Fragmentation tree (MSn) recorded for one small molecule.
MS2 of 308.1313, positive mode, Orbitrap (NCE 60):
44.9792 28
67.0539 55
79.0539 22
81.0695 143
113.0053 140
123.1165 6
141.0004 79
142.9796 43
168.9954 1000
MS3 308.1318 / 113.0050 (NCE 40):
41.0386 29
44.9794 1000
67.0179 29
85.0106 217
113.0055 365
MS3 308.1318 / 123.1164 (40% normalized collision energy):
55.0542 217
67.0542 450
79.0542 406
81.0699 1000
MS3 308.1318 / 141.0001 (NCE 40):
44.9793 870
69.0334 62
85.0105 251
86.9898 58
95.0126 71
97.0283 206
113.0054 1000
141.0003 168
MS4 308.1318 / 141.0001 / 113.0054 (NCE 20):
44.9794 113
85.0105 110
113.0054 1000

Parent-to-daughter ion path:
C16H22NO3S+, minus C11H17NO2 gives C5H5OS+
C16H22NO3S+, minus C7H7NO3S gives C9H15+
C16H22NO3S+, minus C10H17NO gives C6H5O2S+, minus CO gives C5H5OS+
Ion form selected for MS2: [M+H]+
Neutral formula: C16H21NO3S
Structure, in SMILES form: CC1CC2CCCCC2N1C(=O)c1scc2c1OCCO2
